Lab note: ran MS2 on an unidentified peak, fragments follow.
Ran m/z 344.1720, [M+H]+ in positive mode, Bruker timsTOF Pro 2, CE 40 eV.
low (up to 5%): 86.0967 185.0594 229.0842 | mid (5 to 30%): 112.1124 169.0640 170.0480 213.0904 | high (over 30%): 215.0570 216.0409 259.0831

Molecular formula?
C17H21N5O3
Chemical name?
1-(4-nitrophenyl)-N-[2-(piperidin-1-yl)ethyl]-1H-pyrazole-3-carboxamide
Give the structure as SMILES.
O=C(NCCN1CCCCC1)c1ccn(-c2ccc([N+](=O)[O-])cc2)n1
